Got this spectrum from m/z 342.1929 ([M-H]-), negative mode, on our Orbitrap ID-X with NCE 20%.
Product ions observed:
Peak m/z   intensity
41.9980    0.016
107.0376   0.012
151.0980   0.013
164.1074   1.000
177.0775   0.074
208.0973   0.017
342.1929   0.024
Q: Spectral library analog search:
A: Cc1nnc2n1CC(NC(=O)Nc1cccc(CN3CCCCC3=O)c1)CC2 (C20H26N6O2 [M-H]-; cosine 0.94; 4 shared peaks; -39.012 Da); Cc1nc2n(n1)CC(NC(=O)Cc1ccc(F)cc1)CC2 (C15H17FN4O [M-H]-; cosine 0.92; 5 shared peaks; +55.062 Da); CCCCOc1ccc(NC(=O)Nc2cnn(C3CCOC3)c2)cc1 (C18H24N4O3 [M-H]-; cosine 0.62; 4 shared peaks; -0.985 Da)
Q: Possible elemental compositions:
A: C18H25N5O2 (-1.9 ppm), C13H25F4N5O (+1.9 ppm), C15H31F2NO3S (+2.6 ppm); 15 CHNOPSFCl formulas within 5 ppm
Q: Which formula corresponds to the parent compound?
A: C18H25N5O2
Q: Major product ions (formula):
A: 177.0775 C8H9N4O-, 164.1074 C10H14NO-
Q: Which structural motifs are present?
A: urea; benzene ring
Q: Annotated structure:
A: Cc1nc2n(n1)CC(NC(=O)Nc1cccc(OCC(C)C)c1)CC2
